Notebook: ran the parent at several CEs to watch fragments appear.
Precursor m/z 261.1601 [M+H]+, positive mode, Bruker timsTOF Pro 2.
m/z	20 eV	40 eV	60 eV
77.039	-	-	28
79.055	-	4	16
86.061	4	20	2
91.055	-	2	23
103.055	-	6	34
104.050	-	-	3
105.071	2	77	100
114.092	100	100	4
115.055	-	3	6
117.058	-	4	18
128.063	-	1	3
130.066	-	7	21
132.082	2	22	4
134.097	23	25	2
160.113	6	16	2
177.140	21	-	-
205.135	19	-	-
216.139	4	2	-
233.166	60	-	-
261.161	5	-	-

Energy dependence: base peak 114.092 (C6H12NO+) at low CE -> 105.071 (C8H9+) at high CE.
Q: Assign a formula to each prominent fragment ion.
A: 233.166 C14H21N2O+, 205.135 C12H17N2O+, 177.140 C11H17N2+, 160.113 C11H14N+, 134.097 C9H12N+, 132.082 C9H10N+, 130.066 C9H8N+, 117.058 C8H7N+
Q: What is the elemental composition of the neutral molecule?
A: C15H20N2O2
Q: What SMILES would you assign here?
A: CCC(=O)N1CCCNC(=O)C1Cc1ccccc1
